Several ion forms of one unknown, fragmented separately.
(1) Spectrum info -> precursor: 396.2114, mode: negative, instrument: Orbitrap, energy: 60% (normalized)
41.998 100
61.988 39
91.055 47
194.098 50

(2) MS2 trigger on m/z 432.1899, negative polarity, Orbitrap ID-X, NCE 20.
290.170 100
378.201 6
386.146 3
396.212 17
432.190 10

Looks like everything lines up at 397.2187 from 396.2114 as [M-H]-, 397.2205 from 432.1899 as [M+Cl]- neutral.
1. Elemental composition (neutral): C23H31N3OS
2. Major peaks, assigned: from the [M+Cl]- precursor, 396.212 C23H30N3OS-; 378.201 C23H28N3S-; 290.170 C16H24N3S-
3. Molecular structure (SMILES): CN(C)C1CCCCC1NC(=S)NC(c1ccccc1)C(O)c1ccccc1
